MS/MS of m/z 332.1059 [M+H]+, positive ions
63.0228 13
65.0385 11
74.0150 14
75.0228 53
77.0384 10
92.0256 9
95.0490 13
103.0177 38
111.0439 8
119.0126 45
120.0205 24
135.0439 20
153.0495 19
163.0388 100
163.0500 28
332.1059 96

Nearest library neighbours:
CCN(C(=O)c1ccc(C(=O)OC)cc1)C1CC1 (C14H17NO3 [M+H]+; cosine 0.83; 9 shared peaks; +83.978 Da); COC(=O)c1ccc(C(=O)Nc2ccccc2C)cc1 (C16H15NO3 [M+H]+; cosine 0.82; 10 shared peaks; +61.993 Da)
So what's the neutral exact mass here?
331.0991
Candidate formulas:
C16H17N3O3S (-1.3 ppm), C10H16F3N3O6 (-1.5 ppm), C9H14FN9O2S (+3.3 ppm), C12H20ClF2NO5 (-3.6 ppm); 34 CHNOPSFCl formulas within 5 ppm
Formula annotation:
C16H17N3O3S
Determine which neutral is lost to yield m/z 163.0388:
C7H11N3S
In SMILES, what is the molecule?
COC(=O)c1ccc(C(=O)NC2CCN(c3nccs3)C2)cc1
MS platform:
Orbitrap ID-X, MSn scans merged into one pseudo-MS2
Energy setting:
merged NCE 20/40/45/60
